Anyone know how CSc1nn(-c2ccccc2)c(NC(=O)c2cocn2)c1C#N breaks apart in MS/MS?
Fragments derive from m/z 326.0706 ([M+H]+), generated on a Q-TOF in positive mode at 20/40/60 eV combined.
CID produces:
mz_array = { 96.0084,210.0545,231.0705,232.0595,233.0707,257.0502,261.0653,326.0708 };
intensity_array = { 100,4,5,3,4,13,12,77 };
Ion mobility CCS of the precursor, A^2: 174.2
